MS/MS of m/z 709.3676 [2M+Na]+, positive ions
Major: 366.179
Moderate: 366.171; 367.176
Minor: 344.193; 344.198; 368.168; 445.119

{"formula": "C19H25N3O3", "precursor_ion": "C38H50N6NaO6+", "fragments": "366.179 C19H25N3NaO3+", "instrument": "Bruker timsTOF Pro 2", "collision_energy": "20 eV", "ccs": "258.0"}
